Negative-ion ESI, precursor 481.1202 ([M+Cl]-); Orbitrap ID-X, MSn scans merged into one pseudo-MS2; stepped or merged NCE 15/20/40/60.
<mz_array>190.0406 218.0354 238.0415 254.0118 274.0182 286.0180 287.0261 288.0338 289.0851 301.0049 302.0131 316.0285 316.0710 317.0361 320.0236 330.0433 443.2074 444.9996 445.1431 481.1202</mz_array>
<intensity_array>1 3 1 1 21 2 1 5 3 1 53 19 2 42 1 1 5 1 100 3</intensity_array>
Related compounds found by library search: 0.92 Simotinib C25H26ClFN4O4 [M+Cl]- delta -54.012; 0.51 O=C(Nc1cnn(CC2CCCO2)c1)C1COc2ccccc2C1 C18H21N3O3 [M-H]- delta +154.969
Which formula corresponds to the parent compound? C22H24ClFN4O3
Precursor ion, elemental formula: C22H24Cl2FN4O3-
Can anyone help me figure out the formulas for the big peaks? 445.1431 C22H23ClFN4O3-
Compound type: Organoheterocyclic compounds > Diazanaphthalenes > Benzodiazines
Assigned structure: COc1cc2ncnc(Nc3ccc(F)c(Cl)c3)c2cc1OCCCN1CCOCC1
Name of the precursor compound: Gefitinib
